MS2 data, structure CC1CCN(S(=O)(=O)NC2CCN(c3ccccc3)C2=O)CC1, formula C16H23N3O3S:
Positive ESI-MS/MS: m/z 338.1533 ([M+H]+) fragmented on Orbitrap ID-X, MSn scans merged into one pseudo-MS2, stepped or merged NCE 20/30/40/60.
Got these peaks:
| Mass | Intensity | label |
| --- | --- | --- |
| 100.1118 | 100 | C6H14N+ |
| 106.0649 | 20 | C7H8N+ |
| 239.0485 | 12 | C10H11N2O3S+ |
| 55.0542 | 10 | C4H7+ |
| 338.1529 | 6 | C16H24N3O3S+ |
| 56.0493 | 4 | C3H6N+ |
| 95.0490 | 4 |  |
| 51.0229 | 3 | C4H3+ |
| 146.0631 | 2 | C6H12NOS+ |
